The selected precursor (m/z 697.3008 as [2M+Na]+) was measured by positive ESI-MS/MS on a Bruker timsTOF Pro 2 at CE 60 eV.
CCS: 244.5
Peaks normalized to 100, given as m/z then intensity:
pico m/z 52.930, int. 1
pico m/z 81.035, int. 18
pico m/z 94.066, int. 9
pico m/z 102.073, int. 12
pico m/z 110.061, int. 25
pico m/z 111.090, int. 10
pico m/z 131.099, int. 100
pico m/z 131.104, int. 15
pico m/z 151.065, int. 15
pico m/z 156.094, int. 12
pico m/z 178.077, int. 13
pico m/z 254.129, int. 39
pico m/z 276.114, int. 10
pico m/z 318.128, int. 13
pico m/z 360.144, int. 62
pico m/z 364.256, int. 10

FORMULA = C15H20FN5O3
PRECURSOR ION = C30H40F2N10NaO6+
SMILES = Cc1nc(CN2CC(F)CC2CNC(=O)NCc2ccco2)no1
